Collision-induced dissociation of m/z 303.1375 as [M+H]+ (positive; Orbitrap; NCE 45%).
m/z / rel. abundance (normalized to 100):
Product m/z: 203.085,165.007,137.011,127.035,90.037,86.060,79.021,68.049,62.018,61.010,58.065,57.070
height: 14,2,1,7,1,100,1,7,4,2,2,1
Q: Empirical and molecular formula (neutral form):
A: C13H22N2O4S
Q: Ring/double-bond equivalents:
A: 4
Q: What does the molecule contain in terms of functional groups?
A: amide; alcohol; carbamate; thioether; pyrrolidine
Q: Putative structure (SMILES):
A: CC(C)(C)OC(=O)N1CC(O)CC1C(=O)N1CCSC1
